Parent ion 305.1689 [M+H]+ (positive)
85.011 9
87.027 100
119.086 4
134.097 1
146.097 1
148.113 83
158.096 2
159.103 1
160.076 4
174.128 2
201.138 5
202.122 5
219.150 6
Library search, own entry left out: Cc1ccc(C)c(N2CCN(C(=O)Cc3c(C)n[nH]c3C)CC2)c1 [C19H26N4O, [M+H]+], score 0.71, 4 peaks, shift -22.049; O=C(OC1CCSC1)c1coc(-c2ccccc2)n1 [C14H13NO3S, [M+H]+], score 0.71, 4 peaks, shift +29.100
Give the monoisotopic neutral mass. 304.1609
Formulas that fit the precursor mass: C17H24N2OS (+2.3 ppm), C14H22F6 (-3.1 ppm), C15H29O2PS (-3.2 ppm), C8H23F2N6O2P (+9.2 ppm); 26 CHNOPSFCl formulas within 10 ppm
Q: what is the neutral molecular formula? C17H24N2OS
Q: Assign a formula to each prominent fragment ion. 219.150 C13H19N2O+; 202.122 C13H16NO+; 201.138 C13H17N2+; 160.076 C10H10NO+; 148.113 C10H14N+; 119.086 C9H11+; 87.027 C4H7S+; 85.011 C4H5S+
Predicted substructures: lactam, secondary amine, thioether, benzene ring
Proposed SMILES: Cc1cc(C)c(N2CCC(NC3CCSC3)C2=O)c(C)c1
MS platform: Bruker timsTOF Pro 2
Which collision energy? 40 eV
CCS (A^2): 178.8
